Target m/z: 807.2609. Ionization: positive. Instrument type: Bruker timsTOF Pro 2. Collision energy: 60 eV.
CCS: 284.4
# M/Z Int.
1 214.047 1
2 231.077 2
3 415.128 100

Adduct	[2M+Na]+
Formula	C22H20N2O5
Precursor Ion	C44H40N4NaO10+
Smiles	COC(=O)CC(NC(=O)c1ccc(NC(=O)c2ccco2)cc1)c1ccccc1
